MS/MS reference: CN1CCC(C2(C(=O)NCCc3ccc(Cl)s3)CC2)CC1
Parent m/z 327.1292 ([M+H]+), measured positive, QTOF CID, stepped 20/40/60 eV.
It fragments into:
add_peak(79.0545, 6)
add_peak(81.0700, 7)
add_peak(96.0813, 28)
add_peak(109.0653, 24)
add_peak(122.0971, 6)
add_peak(144.9878, 7)
add_peak(166.1233, 100)
add_peak(327.1301, 59)
CCS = 170.6
